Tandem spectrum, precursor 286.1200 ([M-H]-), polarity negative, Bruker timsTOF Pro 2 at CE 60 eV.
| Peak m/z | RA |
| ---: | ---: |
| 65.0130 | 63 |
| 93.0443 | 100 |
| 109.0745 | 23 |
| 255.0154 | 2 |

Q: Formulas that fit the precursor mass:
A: C15H17N3O3 (+1.0 ppm), C12H21ClF3NO (+3.1 ppm), C14H22ClNO3 (-5.4 ppm), C13H14FN7 (-7.6 ppm); 29 CHNOPSFCl formulas within 10 ppm
Q: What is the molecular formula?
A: C15H17N3O3
Q: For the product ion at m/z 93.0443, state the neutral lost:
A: C10H11NO3
Q: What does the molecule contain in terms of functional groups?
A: carboxylic acid, amide, benzene ring, pyrazole
Q: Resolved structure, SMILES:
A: CC(C)n1ccc(C(=O)Nc2ccccc2CC(=O)O)n1
Q: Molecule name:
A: 2-{2-[1-(propan-2-yl)-1H-pyrazole-3-amido]phenyl}acetic acid
